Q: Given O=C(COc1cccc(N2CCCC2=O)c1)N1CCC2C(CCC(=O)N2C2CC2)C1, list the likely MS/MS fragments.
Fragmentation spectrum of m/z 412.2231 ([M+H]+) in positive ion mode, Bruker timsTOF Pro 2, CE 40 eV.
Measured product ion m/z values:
strong (>30%): 152.1074 [C9H14NO+] 190.0866 [C11H12NO2+]
medium (5-30%): 412.2241 [C23H30N3O4+] 122.0605 [C7H8NO+] 110.0605 [C6H8NO+] 162.0920 [C10H12NO+] 207.1495 [C12H19N2O+] 218.0819 [C12H12NO3+] 150.0918 [C9H12NO+] 96.0814 [C6H10N+] 124.1125 [C8H14N+] 285.1602 [C17H21N2O2+] 313.1554 [C18H21N2O3+] 138.0921 [C8H12NO+] 164.1076 [C10H14NO+] 82.0658 [C5H8N+]
weak (<5%): 193.1340 [C11H17N2O+] 178.0866 [C10H12NO2+] 178.1228 [C11H16NO+] 195.1495 [C11H19N2O+]
